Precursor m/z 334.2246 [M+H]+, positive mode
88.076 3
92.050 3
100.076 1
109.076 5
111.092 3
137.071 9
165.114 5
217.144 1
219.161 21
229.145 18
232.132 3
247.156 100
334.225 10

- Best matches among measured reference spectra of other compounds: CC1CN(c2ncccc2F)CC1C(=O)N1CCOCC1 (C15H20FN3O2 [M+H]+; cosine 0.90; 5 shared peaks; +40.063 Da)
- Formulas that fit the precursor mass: C17H27N5O2 (+2.5 ppm), C17H35NOS2 (+4.0 ppm), C22H27N3 (-9.5 ppm), C15H26F3N5 (+9.9 ppm); 13 CHNOPSFCl formulas within 10 ppm
- Anyone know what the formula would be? C17H27N5O2
- What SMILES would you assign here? CCc1nnc(N2CC(C)C(C(=O)N3CCOCC3)C2)nc1CC
- MS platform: Bruker timsTOF Pro 2
- Collision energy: 40 eV
- CCS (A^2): 185.2
